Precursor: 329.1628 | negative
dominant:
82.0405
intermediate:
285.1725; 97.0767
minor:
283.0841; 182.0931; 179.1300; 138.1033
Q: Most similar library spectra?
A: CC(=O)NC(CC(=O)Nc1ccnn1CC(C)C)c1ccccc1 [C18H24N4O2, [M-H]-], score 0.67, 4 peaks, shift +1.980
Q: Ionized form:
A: [M-H]-
Q: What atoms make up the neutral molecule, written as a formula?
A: C17H22N4O3
Q: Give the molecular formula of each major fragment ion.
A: 285.1725 C16H21N4O-; 179.1300 C9H15N4-; 82.0405 C3H4N3-
Q: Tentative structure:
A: CC(C)Cn1ncnc1CN1CCOc2ccccc2C1C(=O)O
Q: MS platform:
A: Orbitrap ID-X
Q: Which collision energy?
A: NCE 20
